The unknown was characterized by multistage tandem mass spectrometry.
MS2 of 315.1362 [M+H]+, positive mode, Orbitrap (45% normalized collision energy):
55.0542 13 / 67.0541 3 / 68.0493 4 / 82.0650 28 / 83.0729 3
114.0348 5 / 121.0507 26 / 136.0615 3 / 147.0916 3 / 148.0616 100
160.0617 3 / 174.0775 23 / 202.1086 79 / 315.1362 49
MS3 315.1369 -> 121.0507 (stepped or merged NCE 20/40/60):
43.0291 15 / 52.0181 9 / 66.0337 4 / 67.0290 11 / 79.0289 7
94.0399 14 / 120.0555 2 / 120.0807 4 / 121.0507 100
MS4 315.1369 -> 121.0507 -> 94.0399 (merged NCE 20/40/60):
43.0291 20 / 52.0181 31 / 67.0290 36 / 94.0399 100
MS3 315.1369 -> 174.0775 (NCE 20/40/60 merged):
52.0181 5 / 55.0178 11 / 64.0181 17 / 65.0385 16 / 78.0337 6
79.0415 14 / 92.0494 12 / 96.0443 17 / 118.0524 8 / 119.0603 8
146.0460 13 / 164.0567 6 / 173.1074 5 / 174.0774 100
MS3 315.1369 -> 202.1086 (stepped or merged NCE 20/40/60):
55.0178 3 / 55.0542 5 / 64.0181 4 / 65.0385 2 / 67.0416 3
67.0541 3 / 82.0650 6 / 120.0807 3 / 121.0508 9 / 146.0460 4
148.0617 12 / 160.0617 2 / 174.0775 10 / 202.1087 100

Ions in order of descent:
C15H16FN6O+ -(C10H11FN2O)-> C5H5N4+ -(CHN)-> C4H4N3+
C15H16FN6O+ -(C7H8FNO)-> C8H8N5+
C15H16FN6O+ -(C5H4FNO)-> C10H12N5+
Deduce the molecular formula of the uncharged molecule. C15H15FN6O. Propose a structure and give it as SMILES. Fc1ccc(OCC2CCN(c3ccc4nncn4n3)C2)nc1. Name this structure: 5-fluoro-2-[(1-{[1,2,4]triazolo[4,3-b]pyridazin-6-yl}pyrrolidin-3-yl)methoxy]pyridine.
